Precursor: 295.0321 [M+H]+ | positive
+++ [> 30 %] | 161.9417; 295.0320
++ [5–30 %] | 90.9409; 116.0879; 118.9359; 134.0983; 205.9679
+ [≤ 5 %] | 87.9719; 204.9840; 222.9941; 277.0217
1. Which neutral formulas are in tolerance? C13H5F3N2O3 (-1.4 ppm), C10H12ClFN2O3S (+2.4 ppm), C15H9ClF2O2 (-3.7 ppm); 76 CHNOPSFCl formulas within 10 ppm
2. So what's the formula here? C10H12ClFN2O3S
3. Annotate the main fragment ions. 277.0217 C10H11ClFN2O2S+, 205.9679 C6H5ClNO3S+, 134.0983 C6H13FNO+, 116.0879 C6H11FN+
4. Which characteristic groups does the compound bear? amide, morpholine, aryl chloride
5. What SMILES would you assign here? O=C(c1snc(O)c1Cl)N1CCOC(CCF)C1
6. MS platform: Bruker timsTOF Pro 2
7. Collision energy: stepped 20/40/60 eV
8. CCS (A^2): 159.0
